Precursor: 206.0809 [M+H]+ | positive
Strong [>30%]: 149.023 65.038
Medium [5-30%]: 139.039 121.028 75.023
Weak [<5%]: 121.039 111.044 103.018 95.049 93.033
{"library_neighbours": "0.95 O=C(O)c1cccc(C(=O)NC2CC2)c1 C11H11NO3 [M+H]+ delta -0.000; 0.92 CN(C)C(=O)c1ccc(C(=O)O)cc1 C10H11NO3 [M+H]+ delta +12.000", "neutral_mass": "205.0739", "candidate_formulas": "C9H13F2NS (-0.3 ppm), C11H11NO3 (-1.3 ppm), C6H12ClN5O (+2.9 ppm), C5H12N5O2P (+3.7 ppm)", "formula": "C11H11NO3", "precursor_ion": "C11H12NO3+", "fragments": "149.023 C8H5O3+; 121.028 C7H5O2+; 75.023 C6H3+", "smiles": "O=C(O)c1ccc(C(=O)NC2CC2)cc1", "instrument": "Orbitrap ID-X, MSn scans merged into one pseudo-MS2", "collision_energy": "merged NCE 15/20/40/60"}
